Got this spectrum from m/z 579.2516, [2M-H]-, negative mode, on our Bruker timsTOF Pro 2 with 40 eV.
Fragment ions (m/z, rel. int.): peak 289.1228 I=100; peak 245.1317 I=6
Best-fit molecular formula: C12H22N2O4S. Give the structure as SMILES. CC1CN(S(=O)(=O)N2CCCC2C)CCC1C(=O)O.
